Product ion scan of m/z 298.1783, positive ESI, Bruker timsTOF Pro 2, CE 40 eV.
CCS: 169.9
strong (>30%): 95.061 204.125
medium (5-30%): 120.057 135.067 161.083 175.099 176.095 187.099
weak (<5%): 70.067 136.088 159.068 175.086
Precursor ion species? [M+H]+. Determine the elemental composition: C15H19N7. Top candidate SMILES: N1(Cc2n[nH]cc2C)CCC(Nc2ccc3nccn3n2)C1. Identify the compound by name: N-{imidazo[1,2-b]pyridazin-6-yl}-1-[(4-methyl-1H-pyrazol-3-yl)methyl]pyrrolidin-3-amine.
